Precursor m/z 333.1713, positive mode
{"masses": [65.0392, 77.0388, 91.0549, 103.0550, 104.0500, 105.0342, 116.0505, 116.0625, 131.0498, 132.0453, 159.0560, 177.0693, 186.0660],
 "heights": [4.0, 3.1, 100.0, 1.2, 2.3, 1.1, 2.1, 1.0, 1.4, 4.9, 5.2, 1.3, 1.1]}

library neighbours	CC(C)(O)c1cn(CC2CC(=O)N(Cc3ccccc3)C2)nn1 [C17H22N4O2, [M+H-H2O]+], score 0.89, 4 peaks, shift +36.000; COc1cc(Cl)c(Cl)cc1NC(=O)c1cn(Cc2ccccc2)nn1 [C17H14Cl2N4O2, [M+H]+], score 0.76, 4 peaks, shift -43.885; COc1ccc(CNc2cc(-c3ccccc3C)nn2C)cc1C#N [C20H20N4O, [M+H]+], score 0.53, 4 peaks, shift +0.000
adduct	[M+H]+
formula	C20H20N4O
precursor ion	C20H21N4O+
fragments	132.0453 C8H6NO+, 91.0549 C7H7+, 77.0388 C6H5+
smiles	O=C(c1ccccc1Cn1cncn1)N(Cc1ccccc1)C1CC1
instrument	Bruker timsTOF Pro 2
collision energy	60 eV
ccs	178.7
